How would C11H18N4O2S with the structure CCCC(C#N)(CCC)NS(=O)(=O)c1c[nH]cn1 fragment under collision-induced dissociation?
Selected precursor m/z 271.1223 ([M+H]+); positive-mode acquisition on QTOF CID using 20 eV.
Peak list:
```
85.089 (4)
95.086 (4)
98.097 (5)
112.113 (53)
113.120 (20)
114.997 (4)
117.013 (13)
128.108 (6)
130.124 (5)
130.992 (11)
133.007 (6)
148.018 (16)
244.112 (100)
```
CCS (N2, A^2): 165.9
